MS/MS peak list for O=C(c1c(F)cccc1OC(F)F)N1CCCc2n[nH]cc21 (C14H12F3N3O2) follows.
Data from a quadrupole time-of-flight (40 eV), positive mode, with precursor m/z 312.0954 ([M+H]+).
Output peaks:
* 107.0606;3 "C6H7N2+"
* 113.0205;6
* 126.0468;14
* 134.0722;29
* 139.0197;62 "C7H4FO2+"
* 141.0153;37
* 154.0783;59
* 189.0164;100 "C8H4F3O2+"
CCS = 168.6
